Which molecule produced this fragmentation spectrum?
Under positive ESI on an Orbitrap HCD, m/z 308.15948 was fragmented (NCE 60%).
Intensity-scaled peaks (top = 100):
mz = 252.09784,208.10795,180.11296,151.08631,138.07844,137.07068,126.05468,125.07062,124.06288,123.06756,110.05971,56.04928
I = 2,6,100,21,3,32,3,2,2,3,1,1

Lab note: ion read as [M+H]+, so M = 308.15948 - 1.0073 = 307.1522 Da.
At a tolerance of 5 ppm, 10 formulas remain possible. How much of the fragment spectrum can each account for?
C9H22N7O3P +0.1 ppm, 99%
C15H21N3O4 -3.3 ppm, 100%
C13H20F3N3O2 +4.7 ppm, 95%
Result: C15H21N3O4 (-3.3 ppm, RDBE 7). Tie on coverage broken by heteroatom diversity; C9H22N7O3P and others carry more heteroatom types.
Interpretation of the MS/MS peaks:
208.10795 C10H14N3O2+, loss of C5H8O2 (Boc group as isobutene + CO2)
180.11296 C9H14N3O+, loss of C6H8O3
151.08631 C8H11N2O+, loss of C7H11NO3
137.07068 C7H9N2O+, loss of C8H13NO3
123.06756 C7H9NO+, loss of C8H13N2O3
Substructure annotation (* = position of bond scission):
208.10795 *N1CCN(c2ccnc(OC)c2)C(=O)C1
151.08631 *CCN(*)c1ccnc(OC)c1
137.07068 *CN(*)c1ccnc(OC)c1
Match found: C15H21N3O4 / COc1cc(N2CCN(C(=O)OC(C)(C)C)CC2=O)ccn1
